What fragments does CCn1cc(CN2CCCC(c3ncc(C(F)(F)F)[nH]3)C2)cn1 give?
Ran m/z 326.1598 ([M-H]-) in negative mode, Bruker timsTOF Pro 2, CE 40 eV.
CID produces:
[148.026]=119 <C5H3F3N2->,
[161.034]=1000 <C6H4F3N2->,
[174.040]=32 <C7H5F3N2->,
[190.072]=27 <C8H9F3N2->,
[216.076]=118 <C9H9F3N3->,
[218.091]=582 <C9H11F3N3->,
[230.090]=50 <C10H11F3N3->,
[266.141]=30 <C15H16N5->,
[326.162]=719 <C15H19F3N5->
